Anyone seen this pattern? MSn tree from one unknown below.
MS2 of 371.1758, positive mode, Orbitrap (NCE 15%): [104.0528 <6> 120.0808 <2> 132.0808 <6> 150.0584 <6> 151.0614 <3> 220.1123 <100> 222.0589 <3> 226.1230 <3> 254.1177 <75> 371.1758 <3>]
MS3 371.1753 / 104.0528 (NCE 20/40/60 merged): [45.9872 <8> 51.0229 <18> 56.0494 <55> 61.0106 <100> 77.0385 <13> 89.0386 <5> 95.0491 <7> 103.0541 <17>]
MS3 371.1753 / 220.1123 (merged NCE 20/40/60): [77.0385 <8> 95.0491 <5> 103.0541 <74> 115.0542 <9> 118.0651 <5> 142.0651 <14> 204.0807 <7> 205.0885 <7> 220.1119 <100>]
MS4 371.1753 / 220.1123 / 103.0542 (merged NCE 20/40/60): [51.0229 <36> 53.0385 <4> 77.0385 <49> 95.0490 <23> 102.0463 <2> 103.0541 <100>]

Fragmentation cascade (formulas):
C24H23N2O2+, minus C8H9NO2 gives C16H14N+, minus C8H7N gives C8H7+
{"adduct": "[M+H]+", "formula": "C24H22N2O2", "smiles": "O=C(COc1ccccc1)NCC(c1ccccc1)c1c[nH]c2ccccc12"}
